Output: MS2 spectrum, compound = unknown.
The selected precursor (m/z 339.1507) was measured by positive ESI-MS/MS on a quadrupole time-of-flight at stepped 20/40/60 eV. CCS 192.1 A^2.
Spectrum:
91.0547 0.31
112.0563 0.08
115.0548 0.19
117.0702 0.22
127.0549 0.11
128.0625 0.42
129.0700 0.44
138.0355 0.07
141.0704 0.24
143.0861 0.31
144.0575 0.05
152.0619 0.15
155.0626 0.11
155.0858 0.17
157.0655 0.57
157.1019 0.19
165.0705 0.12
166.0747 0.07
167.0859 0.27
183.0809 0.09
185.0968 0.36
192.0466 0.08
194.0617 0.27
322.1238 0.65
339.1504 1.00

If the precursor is [M+H]+, then M = 339.1507 - 1.0073 = 338.1434 Da.
Even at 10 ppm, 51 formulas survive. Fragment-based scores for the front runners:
C13H19FN8S -0.9 ppm, 100%
C20H19FN2O2 +1.1 ppm, 100%
C17H20F2N2O3 -2.3 ppm, 98%
The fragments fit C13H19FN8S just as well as C20H19FN2O2, but the true formula is C20H19FN2O2 (+1.1 ppm, RDBE 12).
The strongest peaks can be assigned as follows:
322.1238 C20H17FNO2+, loss of ammonia (H3N)
194.0617 C10H9FNO2+, loss of C10H11N
167.0859 C13H11+, loss of C7H9FN2O2
141.0704 C11H9+, loss of C9H11FN2O2
129.0700 C10H9+, loss of C10H11FN2O2
128.0625 C10H8+, loss of C10H12FN2O2
117.0702 C9H9+, loss of C11H11FN2O2
115.0548 C9H7+, loss of C11H13FN2O2
91.0547 C7H7+, loss of C13H13FN2O2; benzyl/tropylium
Fragmentation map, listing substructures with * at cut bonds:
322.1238 *C(=O)c1cc(NC(=O)C2CC23CCCc2ccccc23)ccc1F
141.0704 *CC1(*)CCCc2ccccc21
129.0700 *C1(*)CCCc2ccccc21
128.0625 *C1(*)CCCc2ccccc21
Correct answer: NC(=O)c1cc(NC(=O)C2CC23CCCc2ccccc23)ccc1F with formula C20H19FN2O2
